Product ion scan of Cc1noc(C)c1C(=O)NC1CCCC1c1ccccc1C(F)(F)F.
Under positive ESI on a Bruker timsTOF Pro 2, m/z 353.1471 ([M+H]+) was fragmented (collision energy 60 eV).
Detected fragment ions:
Strong [>30%]: 82.030, 152.063, 153.070, 159.042. Medium [5-30%]: 109.045, 170.097, 173.077.
